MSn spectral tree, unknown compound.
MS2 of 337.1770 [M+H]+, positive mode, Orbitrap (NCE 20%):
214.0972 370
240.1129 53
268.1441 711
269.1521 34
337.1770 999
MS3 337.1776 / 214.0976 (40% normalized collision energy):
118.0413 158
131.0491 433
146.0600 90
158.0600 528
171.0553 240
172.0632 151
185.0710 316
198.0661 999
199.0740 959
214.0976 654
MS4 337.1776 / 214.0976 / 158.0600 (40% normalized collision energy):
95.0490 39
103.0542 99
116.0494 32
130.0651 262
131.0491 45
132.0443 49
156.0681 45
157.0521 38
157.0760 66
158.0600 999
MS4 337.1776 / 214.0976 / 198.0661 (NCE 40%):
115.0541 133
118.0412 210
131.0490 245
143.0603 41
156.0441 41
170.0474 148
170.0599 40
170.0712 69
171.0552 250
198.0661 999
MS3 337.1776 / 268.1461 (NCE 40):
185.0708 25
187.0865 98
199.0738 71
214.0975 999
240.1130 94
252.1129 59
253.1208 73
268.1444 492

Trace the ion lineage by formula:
C18H21N6O+, minus C6H9N3 gives C12H12N3O+, minus C2H4N2 gives C10H8NO+
C18H21N6O+, minus C6H9N3 gives C12H12N3O+, minus CH4 gives C11H8N3O+
C18H21N6O+, minus C2H3N3 gives C16H18N3O+
Question: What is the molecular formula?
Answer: C18H20N6O
Question: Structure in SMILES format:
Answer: COc1ccccc1-c1ccc(N2CCC(n3ccnn3)CC2)nn1
Question: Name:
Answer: 3-(2-methoxyphenyl)-6-[4-(1H-1,2,3-triazol-1-yl)piperidin-1-yl]pyridazine
